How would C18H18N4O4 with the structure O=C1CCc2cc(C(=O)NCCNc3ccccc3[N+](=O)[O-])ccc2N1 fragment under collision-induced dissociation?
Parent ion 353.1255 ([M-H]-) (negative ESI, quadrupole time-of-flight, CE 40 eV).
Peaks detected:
117.0468:75[C7H5N2-] 121.0414:11[C6H5N2O-] 132.0321:13 133.0413:100[C7H5N2O-] 137.0359:82[C6H5N2O2-] 142.0408:11 144.0578:57[C8H6N3-] 145.0407:16[C8H5N2O-] 145.0556:7[C9H7NO-] 146.0614:20[C9H8NO-] 201.0657:13 290.0909:9
Ion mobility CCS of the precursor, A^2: 188.9
